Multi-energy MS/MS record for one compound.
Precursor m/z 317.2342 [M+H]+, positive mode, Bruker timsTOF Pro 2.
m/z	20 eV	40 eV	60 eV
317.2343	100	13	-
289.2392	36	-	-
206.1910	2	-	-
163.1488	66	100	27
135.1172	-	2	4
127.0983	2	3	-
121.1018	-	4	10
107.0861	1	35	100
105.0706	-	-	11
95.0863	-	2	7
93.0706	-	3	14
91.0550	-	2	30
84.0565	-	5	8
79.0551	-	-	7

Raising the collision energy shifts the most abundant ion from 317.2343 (C18H29N4O+) to 107.0861 (C8H11+).
Main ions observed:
289.2392 C17H29N4+, 163.1488 C12H19+, 121.1018 C9H13+, 107.0861 C8H11+
Molecular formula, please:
C18H28N4O
Can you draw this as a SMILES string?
CN(Cc1nncn1C)C(=O)C12CC3CC(C)(CC(C)(C3)C1)C2
